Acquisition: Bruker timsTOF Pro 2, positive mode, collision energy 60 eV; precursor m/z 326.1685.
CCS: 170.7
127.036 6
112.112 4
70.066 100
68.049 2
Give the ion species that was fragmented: [M+H]+. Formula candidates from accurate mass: C16H21F2N3O2 (+3.2 ppm), C21H24ClN (+4.6 ppm), C15H23N3O5 (-7.8 ppm), C11H24FN5O3S (+8.7 ppm); 29 CHNOPSFCl formulas within 10 ppm. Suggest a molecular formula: C16H21F2N3O2. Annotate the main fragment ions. 127.036 C7H5F2+, 70.066 C4H8N+. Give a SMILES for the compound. CNC(=O)C1CCCN1C(=O)NCC(C)c1ccc(F)c(F)c1.
